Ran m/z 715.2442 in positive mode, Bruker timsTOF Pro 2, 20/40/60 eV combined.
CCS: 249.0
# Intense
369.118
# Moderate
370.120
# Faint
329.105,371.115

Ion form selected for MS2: [2M+Na]+. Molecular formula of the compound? C14H20F2N4O2S.
